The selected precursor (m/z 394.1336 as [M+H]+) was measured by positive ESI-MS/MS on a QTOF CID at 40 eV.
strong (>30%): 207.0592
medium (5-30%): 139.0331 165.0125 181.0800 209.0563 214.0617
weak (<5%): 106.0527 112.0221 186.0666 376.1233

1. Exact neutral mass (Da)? 393.1259
2. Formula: C20H19N5O2S
3. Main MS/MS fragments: 207.0592 C10H11N2OS+; 181.0800 C9H13N2S+; 139.0331 C6H7N2S+
4. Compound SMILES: CC(C)c1nn(C)c2sc(C(=O)Nc3cccc(Oc4cccnn4)c3)cc12
5. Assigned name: 1-methyl-3-(propan-2-yl)-N-[3-(pyridazin-3-yloxy)phenyl]-1H-thieno[2,3-c]pyrazole-5-carboxamide
